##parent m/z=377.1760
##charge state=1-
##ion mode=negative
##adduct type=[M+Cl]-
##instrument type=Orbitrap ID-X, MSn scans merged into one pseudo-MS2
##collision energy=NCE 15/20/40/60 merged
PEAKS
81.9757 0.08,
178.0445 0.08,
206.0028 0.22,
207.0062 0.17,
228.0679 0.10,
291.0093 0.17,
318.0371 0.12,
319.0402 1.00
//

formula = C19H26N4O2
smiles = CCCCOc1ccc(NC(=O)NCc2cc(C3CC3)n(C)n2)cc1
